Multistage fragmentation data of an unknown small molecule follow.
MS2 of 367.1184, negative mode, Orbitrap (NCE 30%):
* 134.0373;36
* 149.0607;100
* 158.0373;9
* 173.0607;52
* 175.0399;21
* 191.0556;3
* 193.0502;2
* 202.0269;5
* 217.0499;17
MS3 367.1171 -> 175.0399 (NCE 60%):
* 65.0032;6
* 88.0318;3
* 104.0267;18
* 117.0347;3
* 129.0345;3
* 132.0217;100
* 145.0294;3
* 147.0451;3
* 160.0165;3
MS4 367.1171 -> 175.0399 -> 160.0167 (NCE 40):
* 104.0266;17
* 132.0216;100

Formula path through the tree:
C21H19O6- -(C11H12O3)-> C10H7O3- -(CH3)-> C9H4O3-
1. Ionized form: [M-H]-
2. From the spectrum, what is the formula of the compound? C21H20O6
3. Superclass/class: Linear diarylheptanoids
4. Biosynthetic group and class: Shikimates and Phenylpropanoids / Diarylheptanoids / Linear diarylheptanoids
5. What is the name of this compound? (1E,4Z,6E)-5-hydroxy-1,7-bis(4-hydroxy-3-methoxyphenyl)hepta-1,4,6-trien-3-one
6. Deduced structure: COc1cc(C=CC(=O)C=C(O)C=Cc2ccc(O)c(OC)c2)ccc1O
7. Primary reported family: Zingiberaceae
